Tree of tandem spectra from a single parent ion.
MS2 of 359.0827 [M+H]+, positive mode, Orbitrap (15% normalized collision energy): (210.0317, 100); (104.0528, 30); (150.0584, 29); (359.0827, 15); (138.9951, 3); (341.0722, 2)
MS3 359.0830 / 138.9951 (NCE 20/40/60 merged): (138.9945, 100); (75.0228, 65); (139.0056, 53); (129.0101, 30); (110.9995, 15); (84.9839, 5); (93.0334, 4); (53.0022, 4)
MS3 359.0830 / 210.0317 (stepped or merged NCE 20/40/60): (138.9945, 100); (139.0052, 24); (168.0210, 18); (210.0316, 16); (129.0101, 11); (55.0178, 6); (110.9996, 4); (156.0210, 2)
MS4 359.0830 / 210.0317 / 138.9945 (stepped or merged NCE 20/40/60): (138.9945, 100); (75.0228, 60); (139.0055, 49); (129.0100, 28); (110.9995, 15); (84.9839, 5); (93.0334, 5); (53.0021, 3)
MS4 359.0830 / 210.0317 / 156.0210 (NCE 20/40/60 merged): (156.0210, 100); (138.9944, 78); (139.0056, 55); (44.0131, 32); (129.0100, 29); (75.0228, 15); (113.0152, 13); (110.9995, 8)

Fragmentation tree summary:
C15H20ClN2O4S+, minus C8H16N2O3S gives C7H4ClO+
C15H20ClN2O4S+, minus C5H11NO2S gives C10H9ClNO2+, minus C3H5NO gives C7H4ClO+
C15H20ClN2O4S+, minus C5H11NO2S gives C10H9ClNO2+, minus C3H2O gives C7H7ClNO+
1. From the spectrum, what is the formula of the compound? C15H19ClN2O4S
2. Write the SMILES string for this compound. S(C)CCC(NC(=O)CCNC(=O)c1ccc(Cl)cc1)C(=O)O
